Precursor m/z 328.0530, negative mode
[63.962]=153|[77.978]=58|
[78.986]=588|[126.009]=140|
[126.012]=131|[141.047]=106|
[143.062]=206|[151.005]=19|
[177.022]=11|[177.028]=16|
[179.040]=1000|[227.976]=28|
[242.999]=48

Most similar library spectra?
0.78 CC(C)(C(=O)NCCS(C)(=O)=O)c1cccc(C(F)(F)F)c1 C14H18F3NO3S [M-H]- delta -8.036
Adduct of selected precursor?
[M-H]-
Top-ranked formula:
C13H16ClN3O3S
Product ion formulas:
242.999 C9H8ClN2O2S-, 78.986 CH3O2S-, 77.978 CH2O2S-, 63.962 O2S-
SMILES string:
CC(C)NC(=O)CS(=O)(=O)Cc1cn2cc(Cl)ccc2n1
Instrument:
Bruker timsTOF Pro 2
Collision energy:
40 eV
Collision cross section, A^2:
173.6
